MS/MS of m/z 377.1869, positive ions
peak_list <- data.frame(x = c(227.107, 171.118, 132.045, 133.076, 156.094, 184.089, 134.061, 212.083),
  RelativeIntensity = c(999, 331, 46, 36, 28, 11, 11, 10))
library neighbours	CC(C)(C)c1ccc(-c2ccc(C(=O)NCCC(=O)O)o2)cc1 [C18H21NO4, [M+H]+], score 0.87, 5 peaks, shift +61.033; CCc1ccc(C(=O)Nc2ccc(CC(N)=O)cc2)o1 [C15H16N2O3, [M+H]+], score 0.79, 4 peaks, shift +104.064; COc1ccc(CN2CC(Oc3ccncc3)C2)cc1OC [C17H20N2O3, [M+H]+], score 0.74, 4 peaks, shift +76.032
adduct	[M+H]+
candidate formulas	C20H25FN2O4 (-0.6 ppm), C23H24N2O3 (+2.5 ppm), C18H30FO5P (-5.0 ppm), C15H31ClF2N2O2S (+8.9 ppm); 76 CHNOPSFCl formulas within 10 ppm
formula	C23H24N2O3
precursor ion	C23H25N2O3+
fragments	227.107 C15H15O2+; 171.118 C13H15+; 133.076 C8H9N2+; 132.045 C8H6NO+
smiles	CC(C)(C)c1ccc(-c2ccc(C(=O)Nc3ccccc3CC(N)=O)o2)cc1
name	5-(4-tert-butylphenyl)-N-[2-(carbamoylmethyl)phenyl]furan-2-carboxamide
instrument	Bruker timsTOF Pro 2
collision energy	40 eV
ccs	205.2
